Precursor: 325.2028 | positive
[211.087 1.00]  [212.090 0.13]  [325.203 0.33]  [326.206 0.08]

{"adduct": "[M+H]+", "neutral_mass": "324.1950", "formula": "C19H24N4O", "fragments": "211.087 C13H11N2O+", "smiles": "CN1CCC(NC(=O)c2ccc(N(C)c3ccccc3)nc2)CC1", "name": "6-[methyl(phenyl)amino]-N-(1-methylpiperidin-4-yl)pyridine-3-carboxamide", "instrument": "Bruker timsTOF Pro 2", "collision_energy": "20 eV", "ccs": "188.5"}
